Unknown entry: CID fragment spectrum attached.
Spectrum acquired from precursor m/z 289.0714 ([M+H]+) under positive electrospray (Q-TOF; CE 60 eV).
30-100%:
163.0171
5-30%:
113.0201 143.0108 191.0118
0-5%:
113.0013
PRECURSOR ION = C11H9F4N4O+
FRAGMENTS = 191.0118 C8H3F4O+, 163.0171 C7H3F4+, 143.0108 C7H2F3+
FORMULA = C11H8F4N4O
RDBE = 8
GROUPS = amide; benzene ring; trifluoromethyl; aryl fluoride
SMILES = Cc1nc(NC(=O)c2ccc(F)cc2C(F)(F)F)n[nH]1
NAME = 4-fluoro-N-(5-methyl-1H-1,2,4-triazol-3-yl)-2-(trifluoromethyl)benzamide
